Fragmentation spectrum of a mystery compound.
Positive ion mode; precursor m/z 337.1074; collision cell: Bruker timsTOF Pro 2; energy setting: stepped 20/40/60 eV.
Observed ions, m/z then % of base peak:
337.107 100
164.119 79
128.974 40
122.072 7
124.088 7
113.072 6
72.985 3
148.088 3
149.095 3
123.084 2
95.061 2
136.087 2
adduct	[M+H]+
formula	C15H17ClN4O3
name	5-chloro-N-[1-(1,3-dimethyl-1H-pyrazol-5-yl)-2-oxopiperidin-3-yl]furan-2-carboxamide
smiles	Cc1cc(N2CCCC(NC(=O)c3ccc(Cl)o3)C2=O)n(C)n1
